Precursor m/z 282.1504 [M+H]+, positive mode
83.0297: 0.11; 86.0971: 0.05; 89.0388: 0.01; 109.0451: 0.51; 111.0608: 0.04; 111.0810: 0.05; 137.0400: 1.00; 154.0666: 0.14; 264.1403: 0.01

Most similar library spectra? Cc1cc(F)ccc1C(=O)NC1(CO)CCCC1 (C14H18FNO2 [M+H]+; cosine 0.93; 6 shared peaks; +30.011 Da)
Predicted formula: C15H20FNO3
Top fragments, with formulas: 154.0666 C8H9FNO+; 137.0400 C8H6FO+; 111.0810 C7H11O+; 111.0608 C7H8F+; 109.0451 C7H6F+; 86.0971 C5H12N+
Substructure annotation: carboxylic acid; amide; benzene ring; aryl fluoride
Compound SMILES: c1cc(F)cc(C)c1C(=O)NC(CC)(CC)CC(=O)O
Instrument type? Bruker timsTOF Pro 2
Collision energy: 20/40/60 eV combined
CCS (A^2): 233.2
